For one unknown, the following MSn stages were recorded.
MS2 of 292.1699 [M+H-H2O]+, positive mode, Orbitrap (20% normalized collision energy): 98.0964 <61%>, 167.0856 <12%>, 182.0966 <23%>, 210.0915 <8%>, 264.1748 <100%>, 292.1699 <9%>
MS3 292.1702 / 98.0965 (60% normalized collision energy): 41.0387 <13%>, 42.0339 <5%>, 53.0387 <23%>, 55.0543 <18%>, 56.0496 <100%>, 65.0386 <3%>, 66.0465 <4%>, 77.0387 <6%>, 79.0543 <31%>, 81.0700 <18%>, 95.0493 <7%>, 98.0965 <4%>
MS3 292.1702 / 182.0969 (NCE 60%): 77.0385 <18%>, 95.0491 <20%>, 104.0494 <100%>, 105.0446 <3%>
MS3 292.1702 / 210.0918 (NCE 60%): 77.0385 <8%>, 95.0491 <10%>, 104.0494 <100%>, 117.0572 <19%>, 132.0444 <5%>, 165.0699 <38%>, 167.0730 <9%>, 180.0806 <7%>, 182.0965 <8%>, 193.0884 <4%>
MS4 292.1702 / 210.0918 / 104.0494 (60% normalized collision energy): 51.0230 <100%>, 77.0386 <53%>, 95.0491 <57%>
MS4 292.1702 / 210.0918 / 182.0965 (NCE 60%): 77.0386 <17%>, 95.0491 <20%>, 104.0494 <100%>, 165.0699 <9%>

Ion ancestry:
C20H22NO+, minus C14H10O gives C6H12N+
C20H22NO+, minus C7H10O gives C13H12N+
C20H22NO+, minus C6H10 gives C14H12NO+, minus C7H6O gives C7H6N+
C20H22NO+, minus C6H10 gives C14H12NO+, minus CO gives C13H12N+
{"formula": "C20H23NO2", "smiles": "c1ccccc1C(O)(C(=O)NC1CCCCC1)c1ccccc1", "name": "Benzenamine, N-cyclohexyl-alpha-hydroxy-alpha-phenyl-"}
